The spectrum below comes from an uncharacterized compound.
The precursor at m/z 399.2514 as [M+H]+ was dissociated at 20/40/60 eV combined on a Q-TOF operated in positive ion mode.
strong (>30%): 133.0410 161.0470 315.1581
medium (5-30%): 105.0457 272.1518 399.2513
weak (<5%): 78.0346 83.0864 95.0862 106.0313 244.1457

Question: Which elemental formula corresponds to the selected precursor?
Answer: C21H31N6O2+
Question: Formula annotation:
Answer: C21H30N6O2
Question: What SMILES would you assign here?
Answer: C=C(C)C(C)(C)C(=O)NC1CCCCCN(C(=O)c2cnc3c(c2)nnn3C)C1
